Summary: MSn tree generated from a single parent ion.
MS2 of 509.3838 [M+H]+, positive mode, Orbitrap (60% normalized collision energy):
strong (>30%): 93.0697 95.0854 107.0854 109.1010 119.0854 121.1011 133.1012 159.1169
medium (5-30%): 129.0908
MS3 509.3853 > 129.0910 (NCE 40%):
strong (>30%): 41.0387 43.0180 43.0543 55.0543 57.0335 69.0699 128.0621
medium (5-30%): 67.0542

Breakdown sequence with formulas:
C30H53O6+ -(C23H40O4)-> C7H13O2+
1. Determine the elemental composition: C30H52O6
2. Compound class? Lipids and lipid-like molecules > Prenol lipids > Triterpenoids
3. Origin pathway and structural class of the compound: Terpenoids; Triterpenoids; Lanostane, Tirucallane and Euphane triterpenoids
4. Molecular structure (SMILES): CC(C)(O)C(O)CCC(CO)C1CCC2(C)C3=C(CC(O)C12C)C1(C)CC(O)C(O)C(C)(C)C1CC3
5. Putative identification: Fasciculol C
6. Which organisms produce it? Hypholoma fasciculare, Hypholoma lateritium
